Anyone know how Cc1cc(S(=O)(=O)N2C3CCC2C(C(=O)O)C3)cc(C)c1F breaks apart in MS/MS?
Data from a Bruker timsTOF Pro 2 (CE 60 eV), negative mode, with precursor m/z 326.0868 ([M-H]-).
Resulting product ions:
228.0508 30 C10H11FNO2S-
202.0350 19 C8H9FNO2S-
195.0146 15
194.0071 12
187.0237 93 C8H8FO2S-
162.0714 16
139.0558 13
138.0720 52
123.0611 100 C8H8F-
79.9800 19 H2NO2S-
77.9769 13
63.9618 10 O2S-
Collision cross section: 172.0
